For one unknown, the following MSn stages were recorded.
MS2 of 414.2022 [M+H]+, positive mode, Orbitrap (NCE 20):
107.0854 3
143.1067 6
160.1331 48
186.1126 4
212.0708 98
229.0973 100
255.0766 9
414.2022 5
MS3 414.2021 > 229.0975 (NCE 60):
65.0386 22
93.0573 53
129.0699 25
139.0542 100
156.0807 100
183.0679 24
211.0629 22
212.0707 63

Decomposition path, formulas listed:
C22H28N3O5+ -(C9H15NO3)-> C13H13N2O2+
FORMULA: C22H27N3O5
SMILES: NC(=O)c1ccccc1Oc1ccc(NC(=O)NC(CCO)C2CCOCC2)cc1
